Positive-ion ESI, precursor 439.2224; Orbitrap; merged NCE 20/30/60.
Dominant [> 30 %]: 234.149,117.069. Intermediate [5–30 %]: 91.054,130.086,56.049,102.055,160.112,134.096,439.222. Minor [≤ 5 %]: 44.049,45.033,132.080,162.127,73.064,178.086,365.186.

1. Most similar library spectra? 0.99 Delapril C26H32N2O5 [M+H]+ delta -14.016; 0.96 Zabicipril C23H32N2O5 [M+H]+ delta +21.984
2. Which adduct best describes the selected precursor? [M+H]+
3. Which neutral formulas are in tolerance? C25H30N2O5 (-0.8 ppm), C26H31FN2OS (+2.3 ppm), C18H35FN4O3S2 (+3.8 ppm); 67 CHNOPSFCl formulas within 5 ppm
4. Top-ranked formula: C25H30N2O5
5. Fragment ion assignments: 234.149 C14H20NO2+, 117.069 C9H9+, 91.054 C7H7+
6. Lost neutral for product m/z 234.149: C11H11NO3
7. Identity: quinapril
8. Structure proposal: CCOC(=O)C(CCc1ccccc1)NC(C)C(=O)N1Cc2ccccc2CC1C(=O)O
